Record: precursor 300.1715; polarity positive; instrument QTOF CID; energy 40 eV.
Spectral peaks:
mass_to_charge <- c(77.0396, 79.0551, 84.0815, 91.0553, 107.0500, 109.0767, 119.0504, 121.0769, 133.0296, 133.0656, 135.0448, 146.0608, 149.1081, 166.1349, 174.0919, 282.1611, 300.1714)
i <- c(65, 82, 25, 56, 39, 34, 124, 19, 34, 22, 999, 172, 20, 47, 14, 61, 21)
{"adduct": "[M+H]+", "formula": "C17H21N3O2", "smiles": "Cn1nccc1C1CCN(Cc2ccccc2C(=O)O)CC1"}
